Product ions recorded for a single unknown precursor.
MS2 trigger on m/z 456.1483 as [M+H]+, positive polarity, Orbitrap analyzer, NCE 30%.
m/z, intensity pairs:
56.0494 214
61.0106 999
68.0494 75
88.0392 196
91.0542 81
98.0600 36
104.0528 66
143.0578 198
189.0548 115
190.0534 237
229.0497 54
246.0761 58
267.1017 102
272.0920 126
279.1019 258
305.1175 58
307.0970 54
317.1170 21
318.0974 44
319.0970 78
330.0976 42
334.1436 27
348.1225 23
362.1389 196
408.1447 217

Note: [M+H]+ assumed; M = 456.1483 - 1.0073 = 455.1410 Da.
formula_candidates=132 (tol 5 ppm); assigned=C24H25NO6S; error=+1.7 ppm; rdbe=13
Can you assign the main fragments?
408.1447 C23H22NO6+, loss of methanethiol (CH4S)
279.1019 C18H15O3+, loss of C6H11NO3S
190.0534 C7H12NO3S+, loss of C17H14O3
61.0106 C2H5S+, loss of C22H21NO6
56.0494 C3H6N+, loss of C21H20O6S
Thus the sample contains EiM07-17099 (C24H25NO6S), drawn as c1ccccc1Cc1c(C)c2ccc(OCC(=O)NC(CCSC)C(=O)O)cc2oc1=O.
Assigned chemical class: Carboxylic acids and derivatives / Amino acids, peptides, and analogues
